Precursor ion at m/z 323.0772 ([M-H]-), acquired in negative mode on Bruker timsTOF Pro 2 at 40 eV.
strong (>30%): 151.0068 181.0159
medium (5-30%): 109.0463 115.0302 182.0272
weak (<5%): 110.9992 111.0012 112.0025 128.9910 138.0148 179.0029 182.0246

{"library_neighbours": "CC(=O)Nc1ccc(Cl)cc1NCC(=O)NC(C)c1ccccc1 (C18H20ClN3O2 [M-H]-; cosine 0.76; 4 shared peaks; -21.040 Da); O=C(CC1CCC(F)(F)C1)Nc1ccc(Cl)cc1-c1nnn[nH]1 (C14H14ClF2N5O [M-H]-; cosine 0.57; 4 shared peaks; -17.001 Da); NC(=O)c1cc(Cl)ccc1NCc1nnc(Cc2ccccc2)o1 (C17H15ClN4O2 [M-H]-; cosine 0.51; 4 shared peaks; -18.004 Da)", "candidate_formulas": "C16H15ClF2N2O (+1.2 ppm), C9H17N4O7P (+3.1 ppm), C12H8N10O2 (+4.0 ppm); 75 CHNOPSFCl formulas within 10 ppm", "formula": "C16H15ClF2N2O", "groups": "amide, aniline nitrogen, benzene ring, aryl fluoride, aryl chloride", "smiles": "O=C(CNc1ccc(Cl)cc1F)NCCc1ccc(F)cc1", "name": "2-[(4-chloro-2-fluorophenyl)amino]-N-[2-(4-fluorophenyl)ethyl]acetamide"}
